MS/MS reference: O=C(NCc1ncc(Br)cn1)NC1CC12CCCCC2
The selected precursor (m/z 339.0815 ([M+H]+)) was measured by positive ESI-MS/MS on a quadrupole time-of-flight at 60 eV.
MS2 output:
- +++ [>30%]: 170.9557 [C5H4BrN2+]; 143.9449; 158.9561 [C4H4BrN2+]; 116.9341
- ++ [5-30%]: 92.0371 [C5H4N2+]; 187.9825 [C5H7BrN3+]; 109.0641 [C7H9O+]; 109.1018 [C8H13+]; 126.1287 [C8H16N+]; 188.9668
- + [<5%]: 108.0565 [C5H6N3+]; 81.0447 [C4H5N2+]; 67.0548 [C5H7+]
CCS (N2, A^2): 174.3
